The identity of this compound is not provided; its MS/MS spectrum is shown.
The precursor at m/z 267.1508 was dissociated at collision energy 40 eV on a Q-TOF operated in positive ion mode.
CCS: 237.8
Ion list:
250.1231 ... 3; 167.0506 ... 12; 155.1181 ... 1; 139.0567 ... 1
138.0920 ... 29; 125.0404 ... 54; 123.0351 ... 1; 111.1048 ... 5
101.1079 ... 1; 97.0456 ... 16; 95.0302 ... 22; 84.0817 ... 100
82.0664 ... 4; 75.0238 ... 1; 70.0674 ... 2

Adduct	[M+H]+
Formula	C14H19FN2O2
Smiles	NCC1CCCN1C(=O)CCOc1ccc(F)cc1
